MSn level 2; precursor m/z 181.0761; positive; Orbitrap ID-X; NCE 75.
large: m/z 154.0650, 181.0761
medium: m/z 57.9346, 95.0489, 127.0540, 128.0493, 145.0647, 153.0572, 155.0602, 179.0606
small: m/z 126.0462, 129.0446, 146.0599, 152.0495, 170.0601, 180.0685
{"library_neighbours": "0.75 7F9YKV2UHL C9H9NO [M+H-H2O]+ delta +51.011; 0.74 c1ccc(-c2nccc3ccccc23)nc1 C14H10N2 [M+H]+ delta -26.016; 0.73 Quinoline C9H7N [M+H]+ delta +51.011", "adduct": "[M+H]+", "candidate_formulas": "C12H8N2 (+0.4 ppm)", "formula": "C12H8N2", "class": "Organoheterocyclic compounds / Phenanthrolines", "smiles": "c1ccnc2c1ccc1cccnc12", "name": "1,10-phenanthroline"}
